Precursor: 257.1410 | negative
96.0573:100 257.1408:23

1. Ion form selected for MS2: [M-H]-
2. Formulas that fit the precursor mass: C14H18N4O (+0.8 ppm), C13H22O5 (+6.0 ppm), C13H23ClN2O (-6.3 ppm), C7H15FN10 (+6.8 ppm), C8H20F2N4O3 (-8.0 ppm); 10 CHNOPSFCl formulas within 10 ppm
3. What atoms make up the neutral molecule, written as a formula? C14H18N4O
4. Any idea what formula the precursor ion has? C14H17N4O-
5. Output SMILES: Cc1ccc(NC(=O)CCn2nc(C)nc2C)cc1
6. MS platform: Bruker timsTOF Pro 2
7. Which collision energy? 20 eV
8. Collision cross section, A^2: 168.2
